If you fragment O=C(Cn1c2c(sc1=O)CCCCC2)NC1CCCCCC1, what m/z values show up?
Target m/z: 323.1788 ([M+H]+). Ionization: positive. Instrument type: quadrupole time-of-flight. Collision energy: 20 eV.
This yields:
323.1791=0.08 C17H27N2O2S+;212.0545=0.05;210.0587=1.00 C10H12NO2S+;182.0640=0.27 C9H12NOS+;154.0700=0.02 C8H12NS+.
Ion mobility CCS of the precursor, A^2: 181.9
